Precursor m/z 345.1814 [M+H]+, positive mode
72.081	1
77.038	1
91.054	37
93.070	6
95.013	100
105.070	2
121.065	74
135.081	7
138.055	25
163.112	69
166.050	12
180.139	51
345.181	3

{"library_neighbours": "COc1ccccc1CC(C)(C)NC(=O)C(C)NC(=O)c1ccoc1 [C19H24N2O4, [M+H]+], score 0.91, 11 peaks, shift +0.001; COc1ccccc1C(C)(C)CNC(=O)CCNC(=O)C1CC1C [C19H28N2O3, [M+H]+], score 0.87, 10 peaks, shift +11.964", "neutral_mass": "344.1736", "formula": "C19H24N2O4", "smiles": "CC(C)(CNC(=O)C(C)NC(=O)c1ccoc1)c1ccccc1OC", "instrument": "Bruker timsTOF Pro 2", "collision_energy": "20/40/60 eV combined", "ccs": "183.1"}
